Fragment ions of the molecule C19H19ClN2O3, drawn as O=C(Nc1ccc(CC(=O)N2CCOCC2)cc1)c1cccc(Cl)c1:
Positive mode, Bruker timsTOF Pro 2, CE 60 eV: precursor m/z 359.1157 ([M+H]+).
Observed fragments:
70.0652 4
75.0230 7
88.0760 14
107.0500 6
111.0003 81
138.9952 100
Ion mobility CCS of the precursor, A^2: 196.5
